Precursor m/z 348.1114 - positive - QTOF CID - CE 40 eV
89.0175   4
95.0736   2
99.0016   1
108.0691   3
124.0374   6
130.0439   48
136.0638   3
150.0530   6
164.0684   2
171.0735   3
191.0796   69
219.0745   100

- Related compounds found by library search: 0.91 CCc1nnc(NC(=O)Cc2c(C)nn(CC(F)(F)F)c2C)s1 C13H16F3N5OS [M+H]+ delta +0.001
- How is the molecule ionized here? [M+H]+
- Which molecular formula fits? C13H16F3N5OS
- Translate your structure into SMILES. Cc1nnc(N(C)C(=O)Cc2c(C)nn(CC(F)(F)F)c2C)s1
